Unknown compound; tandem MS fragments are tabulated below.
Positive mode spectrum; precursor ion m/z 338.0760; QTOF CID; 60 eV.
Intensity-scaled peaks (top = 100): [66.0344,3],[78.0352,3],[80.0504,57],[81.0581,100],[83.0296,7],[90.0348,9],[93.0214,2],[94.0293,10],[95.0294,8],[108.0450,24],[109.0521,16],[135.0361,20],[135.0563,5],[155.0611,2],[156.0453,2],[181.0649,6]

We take [M+H]+, so the intact neutral weighs 338.0760 - 1.0073 = 337.0687 Da.
96 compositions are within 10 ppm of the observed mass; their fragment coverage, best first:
C12H11F4N3O4 +0.5 ppm, 100%
C18H12FN3OS +0.6 ppm, 100%
C10H8FN9O4 +1.2 ppm, 100%
C15H10F3N3O3 +3.8 ppm, 100%
C15H10F3N3O3 and C12H11F4N3O4 explain the fragments about equally well. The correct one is C15H10F3N3O3 (+3.8 ppm, RDBE 11).
Working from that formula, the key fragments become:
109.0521 C6H7NO+, loss of C9H4F3N2O2
81.0581 C5H7N+, loss of C10H4F3N2O3
Each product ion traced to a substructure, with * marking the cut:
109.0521 *c1cccc(=O)n1C
Formula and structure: C15H10F3N3O3; O=c1cccc(-c2nc(-c3ccccc3OC(F)(F)F)no2)n1C
